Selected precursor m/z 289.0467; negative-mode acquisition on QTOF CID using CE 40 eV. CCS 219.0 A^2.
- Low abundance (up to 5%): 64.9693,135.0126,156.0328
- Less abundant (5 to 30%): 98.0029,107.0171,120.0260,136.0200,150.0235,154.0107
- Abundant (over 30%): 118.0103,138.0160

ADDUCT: [M-H]-
FORMULA: C11H12F2N2O3S
NAME: 4-cyano-2,6-difluoro-N-[(2R)-1-hydroxybutan-2-yl]benzene-1-sulfonamide
SMILES: CCC(CO)NS(=O)(=O)c1c(F)cc(C#N)cc1F
